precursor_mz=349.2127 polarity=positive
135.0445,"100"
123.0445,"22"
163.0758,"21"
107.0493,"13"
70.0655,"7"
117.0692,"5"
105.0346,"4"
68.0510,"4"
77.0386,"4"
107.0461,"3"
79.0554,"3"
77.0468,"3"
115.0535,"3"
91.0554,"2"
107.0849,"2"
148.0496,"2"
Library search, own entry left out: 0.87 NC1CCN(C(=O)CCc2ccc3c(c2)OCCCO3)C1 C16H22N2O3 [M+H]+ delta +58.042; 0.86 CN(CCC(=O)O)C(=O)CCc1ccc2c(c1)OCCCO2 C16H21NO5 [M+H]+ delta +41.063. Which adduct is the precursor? [M+H]+. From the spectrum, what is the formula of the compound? C19H28N2O4. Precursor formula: C19H29N2O4+. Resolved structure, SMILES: CC(C)COC1CCN(C(=O)NCc2ccc3c(c2)OCCCO3)C1. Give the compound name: N-[(3,4-dihydro-2H-1,5-benzodioxepin-7-yl)methyl]-3-(2-methylpropoxy)pyrrolidine-1-carboxamide. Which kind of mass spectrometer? Bruker timsTOF Pro 2. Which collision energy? 60 eV. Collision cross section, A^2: 264.4.
